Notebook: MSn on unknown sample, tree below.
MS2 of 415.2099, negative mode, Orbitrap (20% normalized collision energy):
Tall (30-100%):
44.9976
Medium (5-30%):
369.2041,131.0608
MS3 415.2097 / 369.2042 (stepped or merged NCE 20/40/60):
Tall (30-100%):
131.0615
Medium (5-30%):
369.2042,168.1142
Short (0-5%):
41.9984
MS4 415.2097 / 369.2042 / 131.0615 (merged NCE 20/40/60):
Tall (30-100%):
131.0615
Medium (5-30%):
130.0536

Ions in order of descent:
C20H27N6O4-, minus CH2O2 gives C19H25N6O2-, minus C11H18N4O2 gives C8H7N2-
{"adduct": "[M+HCOO]-", "formula": "C19H26N6O2", "smiles": "Cc1nc2ccccc2n1CCNC(=O)N1CCC(N2CCNC2=O)CC1"}
